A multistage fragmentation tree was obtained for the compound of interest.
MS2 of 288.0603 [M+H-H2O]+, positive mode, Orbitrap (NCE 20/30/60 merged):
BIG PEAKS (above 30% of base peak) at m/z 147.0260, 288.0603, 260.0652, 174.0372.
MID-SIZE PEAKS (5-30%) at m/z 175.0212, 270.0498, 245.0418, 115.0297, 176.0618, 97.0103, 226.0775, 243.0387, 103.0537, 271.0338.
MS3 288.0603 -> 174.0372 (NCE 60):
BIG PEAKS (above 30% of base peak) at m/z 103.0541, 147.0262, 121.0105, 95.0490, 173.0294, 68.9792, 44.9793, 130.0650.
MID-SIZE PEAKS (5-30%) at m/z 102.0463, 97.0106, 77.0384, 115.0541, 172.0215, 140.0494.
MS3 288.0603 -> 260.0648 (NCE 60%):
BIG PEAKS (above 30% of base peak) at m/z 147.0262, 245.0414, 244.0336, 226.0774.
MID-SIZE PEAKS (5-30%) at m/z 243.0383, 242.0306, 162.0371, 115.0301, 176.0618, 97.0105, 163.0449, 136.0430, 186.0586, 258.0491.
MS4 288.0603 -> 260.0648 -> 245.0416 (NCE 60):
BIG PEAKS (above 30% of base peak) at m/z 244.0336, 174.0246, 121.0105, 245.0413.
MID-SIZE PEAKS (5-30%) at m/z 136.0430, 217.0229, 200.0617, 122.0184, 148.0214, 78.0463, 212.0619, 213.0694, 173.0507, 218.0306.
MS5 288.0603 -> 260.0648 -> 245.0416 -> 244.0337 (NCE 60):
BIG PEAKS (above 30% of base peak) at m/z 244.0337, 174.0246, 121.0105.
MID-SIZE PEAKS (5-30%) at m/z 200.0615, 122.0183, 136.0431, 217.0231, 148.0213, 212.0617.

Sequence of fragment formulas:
C14H11FN3OS+ -(C4H3FN2O)-> C10H8NS+
C14H11FN3OS+ -(CO)-> C13H11FN3S+ -(CH3)-> C12H8FN3S+ -(H)-> C12H7FN3S+
- So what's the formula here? C14H12FN3O2S
- Enter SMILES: OC(CNc1ncc(F)cn1)(c1ccoc1)c1cccs1
